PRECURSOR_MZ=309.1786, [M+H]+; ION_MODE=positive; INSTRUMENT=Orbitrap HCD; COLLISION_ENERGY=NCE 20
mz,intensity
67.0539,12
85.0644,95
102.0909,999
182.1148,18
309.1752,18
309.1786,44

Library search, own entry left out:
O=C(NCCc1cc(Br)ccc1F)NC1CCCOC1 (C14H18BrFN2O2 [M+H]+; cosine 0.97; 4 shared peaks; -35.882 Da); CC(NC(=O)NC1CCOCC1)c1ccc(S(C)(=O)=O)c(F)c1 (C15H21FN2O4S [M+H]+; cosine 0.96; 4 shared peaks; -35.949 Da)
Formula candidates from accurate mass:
C14H23F3N2O2 (+0.5 ppm), C15H27F2O2P (-1.1 ppm), C12H28N4OS2 (+2.8 ppm), C17H25FN2S (-3.0 ppm), C10H25N6O3P (-4.1 ppm); 11 CHNOPSFCl formulas within 5 ppm
Give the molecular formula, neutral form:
C14H23F3N2O2
Elucidated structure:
O=C(NCC1CCCC(C(F)(F)F)C1)NCC1CCCO1
